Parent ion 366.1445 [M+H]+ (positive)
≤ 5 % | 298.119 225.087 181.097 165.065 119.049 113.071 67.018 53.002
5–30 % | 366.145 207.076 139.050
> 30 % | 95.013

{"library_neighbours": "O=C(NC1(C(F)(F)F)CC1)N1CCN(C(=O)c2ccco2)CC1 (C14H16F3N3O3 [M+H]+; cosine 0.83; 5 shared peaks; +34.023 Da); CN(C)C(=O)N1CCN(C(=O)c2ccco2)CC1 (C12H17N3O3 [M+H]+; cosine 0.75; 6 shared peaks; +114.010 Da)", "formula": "C20H19N3O4", "smiles": "Cc1ccc(-c2cc(C(=O)N3CCN(C(=O)c4ccco4)CC3)no2)cc1", "name": "1-(2-furoyl)-4-{[5-(4-methylphenyl)-3-isoxazolyl]carbonyl}piperazine", "instrument": "Orbitrap ID-X, MSn scans merged into one pseudo-MS2", "collision_energy": "stepped or merged NCE 20/30/40/60"}
